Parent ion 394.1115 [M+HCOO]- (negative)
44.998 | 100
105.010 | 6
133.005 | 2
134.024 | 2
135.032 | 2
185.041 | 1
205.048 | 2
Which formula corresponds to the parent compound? C18H17F2NO4. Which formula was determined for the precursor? C19H18F2NO6-. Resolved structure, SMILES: C1(CO)CC(O)CN1C(=O)c1cc(F)c(Oc2ccccc2)c(F)c1. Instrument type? Orbitrap ID-X. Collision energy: NCE 60%.
